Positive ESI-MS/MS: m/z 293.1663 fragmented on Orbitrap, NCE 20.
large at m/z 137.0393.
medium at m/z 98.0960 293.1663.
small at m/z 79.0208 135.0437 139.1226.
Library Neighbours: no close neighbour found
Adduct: [M+H]+
Formula: C16H21FN2O2
Fragments: 139.1226 C8H15N2+; 137.0393 C8H6FO+; 98.0960 C6H12N+
Smiles: CC(=O)NCC1CCN(C(=O)c2ccc(F)cc2C)CC1
